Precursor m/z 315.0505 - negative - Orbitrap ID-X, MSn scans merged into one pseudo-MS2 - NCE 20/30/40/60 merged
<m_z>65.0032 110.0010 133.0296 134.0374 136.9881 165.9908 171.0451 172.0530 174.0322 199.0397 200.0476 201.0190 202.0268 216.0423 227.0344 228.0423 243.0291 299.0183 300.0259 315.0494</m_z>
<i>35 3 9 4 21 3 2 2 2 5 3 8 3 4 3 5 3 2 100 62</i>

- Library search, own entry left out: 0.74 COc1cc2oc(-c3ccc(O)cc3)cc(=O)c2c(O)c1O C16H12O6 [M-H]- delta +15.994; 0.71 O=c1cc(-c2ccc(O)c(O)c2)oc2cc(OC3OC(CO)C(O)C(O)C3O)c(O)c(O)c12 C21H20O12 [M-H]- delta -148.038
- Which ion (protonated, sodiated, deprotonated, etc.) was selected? [M-H]-
- Formulas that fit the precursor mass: C7H9ClF4N8 (+0.9 ppm), C16H12O7 (-1.7 ppm), C12H8F4N4O2 (-1.8 ppm), C9H14F6O3S (+3.1 ppm); 42 CHNOPSFCl formulas within 5 ppm
- Based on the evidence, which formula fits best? C16H12O7
- Key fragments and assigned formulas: 300.0259 C15H8O7-, 134.0374 C8H6O2-, 133.0296 C8H5O2-
- Which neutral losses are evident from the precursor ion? CH3 (a methyl radical) to 300.0259
- How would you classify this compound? O-methylated flavonoids
- Which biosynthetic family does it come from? Shikimates and Phenylpropanoids / Flavonoids / Flavones
- Can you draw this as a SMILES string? COc1c(O)cc2oc(-c3ccc(O)c(O)c3)cc(=O)c2c1O
- Name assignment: 6-Methoxyluteolin
- Where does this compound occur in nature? Salvia rosmarinus, Aloysia citrodora, Tanacetum parthenium, Phyla nodiflora, among others
